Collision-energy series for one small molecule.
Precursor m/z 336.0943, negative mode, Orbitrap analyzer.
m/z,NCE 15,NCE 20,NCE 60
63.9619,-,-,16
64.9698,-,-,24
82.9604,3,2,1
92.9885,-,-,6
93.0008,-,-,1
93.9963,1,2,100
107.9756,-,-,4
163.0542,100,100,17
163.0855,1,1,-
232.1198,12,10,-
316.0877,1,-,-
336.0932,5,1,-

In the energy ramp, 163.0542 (C5H11N2O2S-) starts as the base peak and 93.9963 (CH4NO2S-) ends as it.
ADDUCT	[M-H]-
FORMULA	C11H17F2N5O3S
NAME	N-[5-(difluoromethyl)-1-methyl-1H-pyrazol-4-yl]-3-(methylsulfamoyl)pyrrolidine-1-carboxamide
SMILES	CNS(=O)(=O)C1CCN(C(=O)Nc2cnn(C)c2C(F)F)C1
